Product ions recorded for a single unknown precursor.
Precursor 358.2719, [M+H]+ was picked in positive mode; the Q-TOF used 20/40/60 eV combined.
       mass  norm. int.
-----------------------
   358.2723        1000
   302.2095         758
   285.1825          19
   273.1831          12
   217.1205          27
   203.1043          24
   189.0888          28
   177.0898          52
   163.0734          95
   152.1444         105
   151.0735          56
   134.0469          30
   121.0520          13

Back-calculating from [M+H]+, 358.2719 - 1.0073 yields a neutral mass of 357.2646 Da.
10 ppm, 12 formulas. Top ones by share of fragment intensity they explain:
C21H34F3N +0.8 ppm, 96%
C19H31N7 +1.5 ppm, 100%
C18H35N3O4 +5.2 ppm, 88%
Checked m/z 134.0469 again - fits C5H4N5+ under C19H31N7, nothing fits under C21H34F3N.
The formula C19H31N7 best accounts for the observed fragments, at +1.5 ppm and RDBE 8.
With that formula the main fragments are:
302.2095 C15H24N7+, loss of butene (C4H8)
177.0898 C7H9N6+, loss of C12H23N
163.0734 C6H7N6+, loss of C13H25N
152.1444 C10H18N+, loss of C9H14N6
Substructures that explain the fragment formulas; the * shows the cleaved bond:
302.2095 *n1ncc2c(N)nc(N3CCCC(C4CCCNC4)C3)nc21
152.1444 *CCCC(C*)C1CCCNC1
Conclusion: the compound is CC(C)(C)n1ncc2c(N)nc(N3CCCC(C4CCCNC4)C3)nc21, formula C19H31N7.
